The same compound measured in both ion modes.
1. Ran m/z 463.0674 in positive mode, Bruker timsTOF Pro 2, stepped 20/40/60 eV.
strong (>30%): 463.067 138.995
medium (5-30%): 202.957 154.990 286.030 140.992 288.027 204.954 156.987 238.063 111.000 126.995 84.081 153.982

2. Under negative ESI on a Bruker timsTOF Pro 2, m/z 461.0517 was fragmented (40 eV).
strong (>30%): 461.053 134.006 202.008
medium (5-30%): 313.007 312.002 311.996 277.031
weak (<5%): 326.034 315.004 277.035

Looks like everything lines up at 462.0601 from 463.0674 as [M+H]+, 462.0590 from 461.0517 as [M-H]- neutral.
Predicted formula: C20H19ClN4O3S2. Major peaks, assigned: from the [M+H]+ precursor, 286.030 C12H13ClNO3S+; 202.957 C7H4ClO3S+; 138.995 C7H4ClO+; 111.000 C6H4Cl+; 84.081 C5H10N+. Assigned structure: O=C(Nc1nc(-c2ccccn2)cs1)c1cc(S(=O)(=O)N2CCCCC2)ccc1Cl.
